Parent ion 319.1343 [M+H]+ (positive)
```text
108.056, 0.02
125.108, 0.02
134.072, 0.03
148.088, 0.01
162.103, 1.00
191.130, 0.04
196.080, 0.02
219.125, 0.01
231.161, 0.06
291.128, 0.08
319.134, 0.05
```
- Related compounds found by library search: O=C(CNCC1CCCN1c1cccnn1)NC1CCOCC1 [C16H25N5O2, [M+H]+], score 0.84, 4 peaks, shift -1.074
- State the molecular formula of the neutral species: C14H18N6OS
- Moieties: amide, pyrrolidine
- What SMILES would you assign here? Cc1nnsc1C(=O)N(C)CC1CCCN1c1cccnn1
- Instrument: Bruker timsTOF Pro 2
- Which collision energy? 20 eV
- Collision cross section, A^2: 173.4
